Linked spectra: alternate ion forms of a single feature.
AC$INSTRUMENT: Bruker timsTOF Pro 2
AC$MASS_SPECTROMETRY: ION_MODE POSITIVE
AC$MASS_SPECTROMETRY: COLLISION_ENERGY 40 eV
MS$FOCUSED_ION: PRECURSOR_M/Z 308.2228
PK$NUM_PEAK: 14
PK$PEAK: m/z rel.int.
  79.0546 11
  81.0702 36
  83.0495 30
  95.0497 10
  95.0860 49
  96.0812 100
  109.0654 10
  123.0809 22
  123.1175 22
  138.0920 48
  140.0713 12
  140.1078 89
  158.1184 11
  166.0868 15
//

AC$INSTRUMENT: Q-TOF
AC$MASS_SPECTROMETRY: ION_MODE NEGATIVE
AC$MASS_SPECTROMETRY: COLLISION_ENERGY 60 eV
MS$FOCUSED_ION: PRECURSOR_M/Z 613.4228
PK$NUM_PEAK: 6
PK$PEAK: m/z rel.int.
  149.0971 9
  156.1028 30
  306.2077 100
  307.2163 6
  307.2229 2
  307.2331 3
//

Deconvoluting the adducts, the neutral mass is 307.2155 from 308.2228 as [M+H]+, 307.2150 from 613.4228 as [2M-H]-.
Formula: C18H29NO3
Fragments: from the [M+H]+ precursor, 140.1078 C8H14NO+, 138.0920 C8H12NO+, 96.0812 C6H10N+, 95.0860 C7H11+, 81.0702 C6H9+
Name: 3-{1-[2,2-dimethyl-3-(2-methylprop-1-en-1-yl)cyclopropanecarbonyl]piperidin-3-yl}propanoic acid
Smiles: CC(C)=CC1C(C(=O)N2CCCC(CCC(=O)O)C2)C1(C)C
